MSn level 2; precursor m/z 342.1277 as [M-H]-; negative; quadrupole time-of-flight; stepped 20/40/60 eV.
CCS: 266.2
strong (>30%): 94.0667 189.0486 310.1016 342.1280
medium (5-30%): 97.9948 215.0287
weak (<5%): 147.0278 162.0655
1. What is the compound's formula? C18H21N3O2S
2. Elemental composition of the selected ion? C18H20N3O2S-
3. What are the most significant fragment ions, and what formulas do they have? 310.1016 C17H16N3OS-; 189.0486 C10H9N2S-; 94.0667 C6H8N-
4. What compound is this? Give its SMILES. COCC1=CCN(C(=O)Nc2nc(Cc3ccccc3)cs2)CC1
